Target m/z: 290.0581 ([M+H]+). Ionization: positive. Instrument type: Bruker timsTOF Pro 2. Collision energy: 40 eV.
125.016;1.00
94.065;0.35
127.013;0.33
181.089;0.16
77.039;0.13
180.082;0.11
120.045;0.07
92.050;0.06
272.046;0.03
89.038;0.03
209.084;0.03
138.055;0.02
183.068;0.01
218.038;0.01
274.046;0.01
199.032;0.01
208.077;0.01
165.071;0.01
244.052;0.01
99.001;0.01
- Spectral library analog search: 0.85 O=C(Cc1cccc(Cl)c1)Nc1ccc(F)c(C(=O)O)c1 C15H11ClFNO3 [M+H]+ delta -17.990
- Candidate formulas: C15H12ClNO3 (+0.9 ppm), C8H18Cl2N3O2P (-1.9 ppm), C9H12F4NO3P (+6.0 ppm); 49 CHNOPSFCl formulas within 10 ppm
- Composition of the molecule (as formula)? C15H12ClNO3
- Peak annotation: 181.089 C13H11N+; 125.016 C7H6Cl+; 94.065 C6H8N+
- What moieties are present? carboxylic acid; amide; benzene ring; aryl chloride
- Structure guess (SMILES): O=C(Cc1ccccc1Cl)Nc1cccc(C(=O)O)c1
